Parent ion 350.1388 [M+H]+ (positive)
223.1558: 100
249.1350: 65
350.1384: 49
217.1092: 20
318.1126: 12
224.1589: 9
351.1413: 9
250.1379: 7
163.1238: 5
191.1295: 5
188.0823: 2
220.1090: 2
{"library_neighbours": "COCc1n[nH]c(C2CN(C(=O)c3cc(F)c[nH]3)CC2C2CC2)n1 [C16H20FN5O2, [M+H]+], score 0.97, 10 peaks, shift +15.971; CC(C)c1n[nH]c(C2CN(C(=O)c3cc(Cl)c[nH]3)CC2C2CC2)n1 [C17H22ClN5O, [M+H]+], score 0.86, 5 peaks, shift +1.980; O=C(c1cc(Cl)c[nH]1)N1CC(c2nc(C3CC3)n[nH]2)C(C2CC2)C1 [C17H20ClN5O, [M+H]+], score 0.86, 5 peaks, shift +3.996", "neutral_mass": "349.1306", "candidate_formulas": "C10H24FN3O7S (-1.1 ppm), C16H20ClN5O2 (+2.8 ppm), C16H19F4NO3 (+4.1 ppm), C12H26Cl2FN3O3 (-5.7 ppm); 72 CHNOPSFCl formulas within 10 ppm", "formula": "C16H20ClN5O2", "smiles": "COCc1n[nH]c(C2CN(C(=O)c3cc(Cl)c[nH]3)CC2C2CC2)n1", "instrument": "Bruker timsTOF Pro 2", "collision_energy": "20 eV", "ccs": "185.0"}
